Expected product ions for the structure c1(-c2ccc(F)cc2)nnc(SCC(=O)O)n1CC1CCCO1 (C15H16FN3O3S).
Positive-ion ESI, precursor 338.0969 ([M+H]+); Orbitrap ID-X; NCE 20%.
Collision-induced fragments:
Major [over 30%]: 85.0646,338.0967 | Moderate [5 to 30%]: 43.0178,67.0540,254.0394 | Minor [up to 5%]: 57.0697,236.0288
